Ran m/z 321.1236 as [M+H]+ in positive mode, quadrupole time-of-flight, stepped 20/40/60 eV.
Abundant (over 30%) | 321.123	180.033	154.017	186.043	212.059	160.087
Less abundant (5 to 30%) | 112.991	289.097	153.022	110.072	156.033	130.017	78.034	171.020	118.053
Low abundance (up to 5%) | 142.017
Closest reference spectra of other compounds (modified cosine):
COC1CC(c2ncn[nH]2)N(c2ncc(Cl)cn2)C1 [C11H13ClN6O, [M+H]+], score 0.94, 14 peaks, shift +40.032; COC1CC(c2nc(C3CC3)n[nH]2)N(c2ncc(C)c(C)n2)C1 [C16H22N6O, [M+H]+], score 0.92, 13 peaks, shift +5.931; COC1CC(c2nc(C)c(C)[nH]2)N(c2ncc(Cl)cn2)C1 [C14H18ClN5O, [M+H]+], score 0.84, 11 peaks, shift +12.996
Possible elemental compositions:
C11H18ClFN6O2 (-0.2 ppm), C11H20N4O5S (+2.8 ppm), C14H17ClN6O (+3.4 ppm), C11H23ClF2N2O2S (+8.2 ppm); 60 CHNOPSFCl formulas within 10 ppm
Molecular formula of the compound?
C14H17ClN6O
Identify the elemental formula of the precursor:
C14H18ClN6O+
Assigned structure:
COC1CC(c2nc(C3CC3)n[nH]2)N(c2ncc(Cl)cn2)C1
